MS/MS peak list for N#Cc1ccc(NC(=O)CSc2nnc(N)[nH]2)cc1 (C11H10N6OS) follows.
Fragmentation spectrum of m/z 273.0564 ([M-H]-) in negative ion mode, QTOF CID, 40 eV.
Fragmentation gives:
{"mass_to_charge": [112.981,114.001,115.009,117.046,127.009,155.003], "intensity": [5,16,8,100,34,13], "label": ["","","C2H3N4S-","C7H5N2-","C3H3N4S-","C4H3N4OS-"]}
